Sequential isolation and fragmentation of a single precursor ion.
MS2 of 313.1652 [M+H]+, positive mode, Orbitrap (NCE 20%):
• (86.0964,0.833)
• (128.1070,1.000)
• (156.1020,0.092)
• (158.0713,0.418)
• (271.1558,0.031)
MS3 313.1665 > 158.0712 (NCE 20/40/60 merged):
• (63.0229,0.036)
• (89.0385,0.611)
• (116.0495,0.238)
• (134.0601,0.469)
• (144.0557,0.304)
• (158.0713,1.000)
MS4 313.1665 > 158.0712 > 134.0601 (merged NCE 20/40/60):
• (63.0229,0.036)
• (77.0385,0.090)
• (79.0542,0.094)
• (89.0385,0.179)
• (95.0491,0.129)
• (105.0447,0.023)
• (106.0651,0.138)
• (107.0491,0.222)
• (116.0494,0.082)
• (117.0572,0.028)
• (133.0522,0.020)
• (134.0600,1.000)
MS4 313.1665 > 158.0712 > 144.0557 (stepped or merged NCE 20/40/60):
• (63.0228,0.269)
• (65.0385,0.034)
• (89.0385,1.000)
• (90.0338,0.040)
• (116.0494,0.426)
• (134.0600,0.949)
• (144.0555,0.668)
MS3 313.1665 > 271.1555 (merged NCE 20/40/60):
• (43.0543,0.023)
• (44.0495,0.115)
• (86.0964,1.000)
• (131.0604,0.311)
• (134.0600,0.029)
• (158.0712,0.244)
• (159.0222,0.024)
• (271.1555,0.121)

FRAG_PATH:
C17H21N4O2+ -(C8H13NO2)-> C9H8N3+ -(CH2)-> C8H6N3+
C17H21N4O2+ -(C2H2O)-> C15H19N4O+
Formula	C17H20N4O2
Smiles	n1c(-c2ccc3[nH]ccc3c2)noc1C(CC(C)C)NC(C)=O
